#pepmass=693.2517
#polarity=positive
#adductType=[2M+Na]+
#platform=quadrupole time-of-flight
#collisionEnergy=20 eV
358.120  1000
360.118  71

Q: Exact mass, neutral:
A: 335.1304
Q: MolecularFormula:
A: C16H21N3O3S
